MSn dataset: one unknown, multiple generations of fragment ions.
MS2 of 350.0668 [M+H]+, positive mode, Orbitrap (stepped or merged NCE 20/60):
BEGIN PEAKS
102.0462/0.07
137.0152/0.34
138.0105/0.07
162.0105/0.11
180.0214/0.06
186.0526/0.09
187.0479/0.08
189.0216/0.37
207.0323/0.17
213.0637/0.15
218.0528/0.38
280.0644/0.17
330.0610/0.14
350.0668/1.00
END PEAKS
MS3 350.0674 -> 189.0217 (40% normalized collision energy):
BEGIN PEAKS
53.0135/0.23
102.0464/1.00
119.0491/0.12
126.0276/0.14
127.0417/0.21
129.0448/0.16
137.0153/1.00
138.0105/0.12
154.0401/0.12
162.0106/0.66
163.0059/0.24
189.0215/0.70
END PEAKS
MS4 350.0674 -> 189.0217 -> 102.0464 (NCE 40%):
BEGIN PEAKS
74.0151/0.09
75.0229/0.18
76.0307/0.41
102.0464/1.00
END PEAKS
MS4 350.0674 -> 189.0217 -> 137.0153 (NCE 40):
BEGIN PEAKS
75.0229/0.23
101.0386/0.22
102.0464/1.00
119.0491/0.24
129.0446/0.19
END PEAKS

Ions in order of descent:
C17H12ClF3N3+ -(C7H6F3N)-> C10H6ClN2+ -(C2N2)-> C8H6Cl+
formula: C17H11ClF3N3
smiles: FC(F)(F)c1ccc(Nc2nccc(-c3cccc(Cl)c3)n2)cc1
